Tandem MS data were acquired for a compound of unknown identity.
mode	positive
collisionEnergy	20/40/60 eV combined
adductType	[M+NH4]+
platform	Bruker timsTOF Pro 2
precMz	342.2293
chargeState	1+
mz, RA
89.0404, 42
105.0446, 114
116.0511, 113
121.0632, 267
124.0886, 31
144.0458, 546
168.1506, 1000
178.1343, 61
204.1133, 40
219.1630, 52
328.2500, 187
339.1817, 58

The [M+NH4]+ assignment implies a neutral mass of 342.2293 - 18.0338 = 324.1955 Da.
There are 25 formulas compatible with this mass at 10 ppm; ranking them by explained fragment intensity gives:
C19H24N4O +1.4 ppm, 90%
C16H25FN4O2 -2.1 ppm, 89%
C9H25FN10S -4.2 ppm, 78%
C19H24N4O explains the most fragment signal, so it is taken as the formula (+1.4 ppm, 10 rings plus double bonds).
Candidate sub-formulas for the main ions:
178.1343 C10H16N3+, loss of C9H12N2O
168.1506 C9H18N3+, loss of C10H10N2O
124.0886 C6H10N3+, loss of C13H18N2O
116.0511 C8H6N+, loss of C11H22N4O
105.0446 C6H5N2+, loss of C13H23N3O
The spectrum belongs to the C19H24N4O compound CC(C)CCc1cc(NC(=O)Cc2c[nH]c3ccccc23)n(C)n1.
